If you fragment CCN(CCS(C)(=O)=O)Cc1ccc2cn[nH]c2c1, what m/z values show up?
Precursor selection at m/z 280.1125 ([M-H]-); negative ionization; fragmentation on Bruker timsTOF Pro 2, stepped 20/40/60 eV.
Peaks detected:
77.978;2  78.986;8
93.002;5  105.002;3
117.045;4  130.053;54
174.104;53  186.104;5
280.113;100
Collision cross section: 163.3
